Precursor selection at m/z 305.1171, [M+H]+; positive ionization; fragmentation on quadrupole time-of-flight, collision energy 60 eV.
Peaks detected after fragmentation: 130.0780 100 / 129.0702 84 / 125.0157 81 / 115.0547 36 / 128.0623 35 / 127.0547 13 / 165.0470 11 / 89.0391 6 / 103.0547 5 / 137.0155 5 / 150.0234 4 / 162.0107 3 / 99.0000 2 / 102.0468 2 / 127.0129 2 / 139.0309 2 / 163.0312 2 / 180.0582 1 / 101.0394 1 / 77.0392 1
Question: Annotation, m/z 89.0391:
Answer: C7H5+
Question: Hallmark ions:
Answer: 125.0157 = chlorobenzyl
Question: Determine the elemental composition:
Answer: C15H17ClN4O
Question: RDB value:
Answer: 9
Question: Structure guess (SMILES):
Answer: O=C(CCn1ccnn1)N1CCC(c2cccc(Cl)c2)C1
Question: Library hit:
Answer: 1-[3-(3-chlorophenyl)pyrrolidin-1-yl]-3-(1H-1,2,3-triazol-1-yl)propan-1-one
